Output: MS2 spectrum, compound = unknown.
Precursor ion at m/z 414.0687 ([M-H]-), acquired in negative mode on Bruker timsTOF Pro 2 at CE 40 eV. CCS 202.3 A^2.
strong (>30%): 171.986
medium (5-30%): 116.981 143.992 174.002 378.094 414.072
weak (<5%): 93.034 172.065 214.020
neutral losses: ClH (hydrogen chloride) to 378.094
formula: C20H18ClN3O3S
smiles: O=C(Oc1ccccc1)N1CCN(C(=O)c2c[nH]cc2-c2ccc(Cl)s2)CC1
